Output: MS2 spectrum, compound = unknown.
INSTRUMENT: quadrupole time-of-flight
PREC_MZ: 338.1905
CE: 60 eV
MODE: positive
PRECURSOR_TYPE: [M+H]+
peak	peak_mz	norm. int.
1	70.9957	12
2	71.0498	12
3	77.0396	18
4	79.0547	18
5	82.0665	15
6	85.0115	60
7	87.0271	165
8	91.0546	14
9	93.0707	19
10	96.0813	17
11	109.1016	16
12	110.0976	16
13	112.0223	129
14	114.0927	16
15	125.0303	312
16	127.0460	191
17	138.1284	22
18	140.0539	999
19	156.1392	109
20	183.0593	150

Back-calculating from [M+H]+, 338.1905 - 1.0073 yields a neutral mass of 337.1832 Da.
Filtering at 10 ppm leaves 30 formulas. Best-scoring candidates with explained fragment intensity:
C17H27N3O2S +2.4 ppm, 99%
C10H24FN9OS +7.0 ppm, 99%
C12H25F2N7S -8.3 ppm, 93%
Result: C17H27N3O2S (+2.4 ppm, RDBE 6). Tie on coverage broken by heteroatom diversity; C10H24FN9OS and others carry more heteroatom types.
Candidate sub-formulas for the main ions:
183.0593 C8H11N2OS+, loss of C9H17NO
140.0539 C7H10NS+, loss of C10H18N2O2
127.0460 C6H9NS+, loss of C11H19N2O2
125.0303 C6H7NS+, loss of C11H21N2O2
112.0223 C5H6NS+, loss of C12H22N2O2
Cleavage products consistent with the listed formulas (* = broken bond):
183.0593 *C(=O)NCCc1ncc(CC)s1
140.0539 *CCc1ncc(CC)s1
127.0460 *Cc1ncc(CC)s1
125.0303 *Cc1ncc(CC)s1
Hit: N-[2-(5-ethyl-1,3-thiazol-2-yl)ethyl]-4-(oxolan-2-yl)piperidine-1-carboxamide, C17H27N3O2S, CCc1cnc(CCNC(=O)N2CCC(C3CCCO3)CC2)s1
